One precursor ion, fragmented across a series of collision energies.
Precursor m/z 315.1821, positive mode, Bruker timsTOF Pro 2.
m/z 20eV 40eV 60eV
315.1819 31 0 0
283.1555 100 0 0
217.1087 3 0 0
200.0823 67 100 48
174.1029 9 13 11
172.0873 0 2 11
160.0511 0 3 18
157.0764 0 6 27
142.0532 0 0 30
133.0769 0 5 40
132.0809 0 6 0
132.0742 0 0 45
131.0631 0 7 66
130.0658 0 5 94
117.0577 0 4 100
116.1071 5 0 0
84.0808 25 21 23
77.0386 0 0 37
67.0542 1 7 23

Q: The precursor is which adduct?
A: [M+H]+
Q: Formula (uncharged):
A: C17H22N4O2
Q: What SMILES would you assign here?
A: C1CC(CNC(=O)Nc2cc(C)n(-c3ccccc3)n2)(OC)C1
